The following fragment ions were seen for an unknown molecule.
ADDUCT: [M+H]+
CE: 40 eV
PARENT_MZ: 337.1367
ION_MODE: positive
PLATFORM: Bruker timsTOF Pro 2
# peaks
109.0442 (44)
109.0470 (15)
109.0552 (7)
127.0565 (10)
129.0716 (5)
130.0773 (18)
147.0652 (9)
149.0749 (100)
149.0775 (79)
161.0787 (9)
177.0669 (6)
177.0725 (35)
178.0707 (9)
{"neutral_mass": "336.1308", "precursor_ion": "C17H22FN2O2S+", "fragments": "149.0775 C10H10F+; 130.0773 C10H10+; 109.0442 C7H6F+", "diagnostic_ions": "109.0442 = fluorobenzyl", "formula": "C17H21FN2O2S", "rdbe": "8", "groups": "amide; thioether; benzene ring; aryl fluoride", "name": "3-{1-[(2-fluorophenyl)methyl]cyclopropanecarbonyl}-N,N-dimethyl-1,3-thiazolidine-4-carboxamide", "smiles": "CN(C)C(=O)C1CSCN1C(=O)C1(Cc2ccccc2F)CC1"}
